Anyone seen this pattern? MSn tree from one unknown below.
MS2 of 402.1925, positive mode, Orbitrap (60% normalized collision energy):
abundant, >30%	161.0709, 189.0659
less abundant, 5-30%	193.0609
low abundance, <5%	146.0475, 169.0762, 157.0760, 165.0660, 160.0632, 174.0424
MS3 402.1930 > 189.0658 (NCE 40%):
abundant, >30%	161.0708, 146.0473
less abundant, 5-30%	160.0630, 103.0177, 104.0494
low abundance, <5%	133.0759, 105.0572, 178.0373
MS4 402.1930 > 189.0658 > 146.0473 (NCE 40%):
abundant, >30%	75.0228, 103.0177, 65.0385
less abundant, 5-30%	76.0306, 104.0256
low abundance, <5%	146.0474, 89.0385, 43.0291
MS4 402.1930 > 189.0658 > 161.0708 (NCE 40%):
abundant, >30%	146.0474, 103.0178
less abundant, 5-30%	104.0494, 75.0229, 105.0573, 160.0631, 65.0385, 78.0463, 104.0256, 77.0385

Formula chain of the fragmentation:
C23H24N5O2+ -(C13H15N3)-> C10H9N2O2+ -(C2H3O)-> C8H6N2O+
C23H24N5O2+ -(C13H15N3)-> C10H9N2O2+ -(CO)-> C9H9N2O+
Give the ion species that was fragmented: [M+H]+
Which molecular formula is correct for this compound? C23H23N5O2
Can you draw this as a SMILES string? C(=O)(c1ccc2c(=O)n(C)n(C)c2c1)N1CCC(c2ccc3cccnc3n2)CC1
Substance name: 1,2-dimethyl-6-[4-(1,8-naphthyridin-2-yl)piperidine-1-carbonyl]-2,3-dihydro-1H-indazol-3-one
